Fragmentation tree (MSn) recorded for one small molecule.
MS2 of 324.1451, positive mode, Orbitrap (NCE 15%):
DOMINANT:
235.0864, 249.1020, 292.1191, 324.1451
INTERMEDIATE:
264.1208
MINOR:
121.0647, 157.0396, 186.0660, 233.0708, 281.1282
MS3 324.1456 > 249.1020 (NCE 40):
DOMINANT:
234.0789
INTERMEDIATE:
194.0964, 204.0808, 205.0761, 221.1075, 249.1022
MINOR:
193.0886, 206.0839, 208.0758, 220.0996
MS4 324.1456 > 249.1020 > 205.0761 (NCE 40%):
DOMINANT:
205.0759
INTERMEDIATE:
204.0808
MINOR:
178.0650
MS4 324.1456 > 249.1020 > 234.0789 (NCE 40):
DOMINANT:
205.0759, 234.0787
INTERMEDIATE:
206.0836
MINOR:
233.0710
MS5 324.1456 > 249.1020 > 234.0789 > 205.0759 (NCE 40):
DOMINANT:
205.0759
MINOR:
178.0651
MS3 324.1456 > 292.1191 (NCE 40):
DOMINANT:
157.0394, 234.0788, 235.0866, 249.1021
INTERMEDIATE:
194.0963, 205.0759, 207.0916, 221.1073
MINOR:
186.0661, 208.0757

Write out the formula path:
C17H18N5O2+ -(CH4O)-> C16H14N5O+
{"adduct": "[M+H]+", "formula": "C17H17N5O2", "smiles": "COC(C(=O)Nc1cccc(-c2nnnn2C)c1)c1ccccc1"}
